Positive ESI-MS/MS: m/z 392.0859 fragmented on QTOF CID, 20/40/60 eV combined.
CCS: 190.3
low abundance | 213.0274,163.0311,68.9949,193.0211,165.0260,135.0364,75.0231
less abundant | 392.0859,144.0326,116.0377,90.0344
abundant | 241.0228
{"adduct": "[M+H]+", "formula": "C18H12F3N3O4", "smiles": "O=C(Nc1cccc2c1OCCO2)c1ccc(-c2noc(C(F)(F)F)n2)cc1"}
